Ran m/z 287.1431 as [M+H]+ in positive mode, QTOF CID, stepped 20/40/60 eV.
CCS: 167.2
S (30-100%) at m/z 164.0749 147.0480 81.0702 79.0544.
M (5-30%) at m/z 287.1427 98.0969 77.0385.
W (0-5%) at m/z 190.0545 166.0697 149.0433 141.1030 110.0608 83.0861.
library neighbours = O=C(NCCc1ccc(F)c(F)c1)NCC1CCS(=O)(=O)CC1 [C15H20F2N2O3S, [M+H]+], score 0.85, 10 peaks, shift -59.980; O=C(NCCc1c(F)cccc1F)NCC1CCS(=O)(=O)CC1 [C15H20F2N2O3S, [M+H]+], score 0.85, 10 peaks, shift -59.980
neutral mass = 286.1351
formula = C13H22N2O3S
precursor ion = C13H23N2O3S+
fragments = 190.0545 C7H12NO3S+, 164.0749 C6H14NO2S+, 147.0480 C6H11O2S+, 98.0969 C6H12N+, 81.0702 C6H9+, 79.0544 C6H7+, 77.0385 C6H5+
smiles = C#CC(NC(=O)NCC1CCS(=O)(=O)CC1)C(C)C
name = 1-[(1,1-dioxo-1lambda6-thian-4-yl)methyl]-3-(4-methylpent-1-yn-3-yl)urea
